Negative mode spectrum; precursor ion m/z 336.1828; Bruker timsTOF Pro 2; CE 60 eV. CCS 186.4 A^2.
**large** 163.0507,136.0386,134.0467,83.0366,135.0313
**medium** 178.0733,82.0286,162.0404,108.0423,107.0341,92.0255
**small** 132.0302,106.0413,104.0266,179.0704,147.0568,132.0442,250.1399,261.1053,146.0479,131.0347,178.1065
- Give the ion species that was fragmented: [M-H]-
- Neutral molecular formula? C19H23N5O
- Elucidated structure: COCc1cc(NC2c3ccccc3CCCC2C)n2ncnc2n1
